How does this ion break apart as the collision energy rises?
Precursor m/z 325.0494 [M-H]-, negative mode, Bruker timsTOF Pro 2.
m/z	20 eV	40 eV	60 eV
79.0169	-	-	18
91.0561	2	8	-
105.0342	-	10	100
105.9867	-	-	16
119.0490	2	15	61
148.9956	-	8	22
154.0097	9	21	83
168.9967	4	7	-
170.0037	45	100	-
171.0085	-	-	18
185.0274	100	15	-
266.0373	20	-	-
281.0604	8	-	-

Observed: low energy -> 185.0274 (C8H9O3S-) base peak; high energy -> 105.0342 (C7H5O-) base peak.
FRAGMENTS	266.0373 C11H10N2O4S-, 185.0274 C8H9O3S-, 170.0037 C7H6O3S-, 154.0097 C7H6O2S-, 119.0490 C8H7O-, 105.0342 C7H5O-
FORMULA	C13H14N2O6S
SMILES	COc1ccc(CC(=O)O)cc1S(=O)(=O)Nc1cnoc1C
